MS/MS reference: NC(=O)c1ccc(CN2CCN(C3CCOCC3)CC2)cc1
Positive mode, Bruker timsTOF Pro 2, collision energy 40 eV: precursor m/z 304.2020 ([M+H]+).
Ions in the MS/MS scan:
m=84.0816 i=8; m=85.0768 i=6; m=97.0766 i=9; m=106.0658 i=96; m=114.0920 i=24; m=125.1081 i=10
m=126.0920 i=6; m=128.1078 i=30; m=134.0608 i=100; m=189.1027 i=5; m=220.1451 i=7; m=232.1456 i=7
CCS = 182.7
